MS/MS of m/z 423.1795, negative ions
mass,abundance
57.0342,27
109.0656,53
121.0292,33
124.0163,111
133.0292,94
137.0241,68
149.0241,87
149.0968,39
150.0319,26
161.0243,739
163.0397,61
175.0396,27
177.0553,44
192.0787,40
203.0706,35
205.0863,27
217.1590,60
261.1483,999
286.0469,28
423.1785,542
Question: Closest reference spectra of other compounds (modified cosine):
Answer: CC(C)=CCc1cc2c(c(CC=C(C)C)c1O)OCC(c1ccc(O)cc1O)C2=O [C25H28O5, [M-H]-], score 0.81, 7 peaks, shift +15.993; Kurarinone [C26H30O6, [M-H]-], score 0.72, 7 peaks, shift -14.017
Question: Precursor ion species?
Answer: [M-H]-
Question: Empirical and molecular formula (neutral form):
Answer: C25H28O6
Question: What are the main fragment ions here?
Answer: 261.1483 C16H21O3-, 217.1590 C15H21O-, 192.0787 C11H12O3-, 163.0397 C9H7O3-, 161.0243 C9H5O3-, 149.0241 C8H5O3-, 133.0292 C8H5O2-, 109.0656 C7H9O-
Question: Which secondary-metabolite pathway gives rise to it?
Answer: Shikimates and Phenylpropanoids / Isoflavonoids / Isoflavanones
Question: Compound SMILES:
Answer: CC(C)=CCc1c(O)c(CC=C(C)C)c2c(c1O)C(=O)C(c1ccc(O)cc1O)CO2
Question: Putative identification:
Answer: Orientanol E
Question: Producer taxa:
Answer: Erythrina variegata, Erythrina addisoniae
Question: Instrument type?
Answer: Orbitrap ID-X
Question: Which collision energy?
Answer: stepped or merged NCE 20/30/45/60
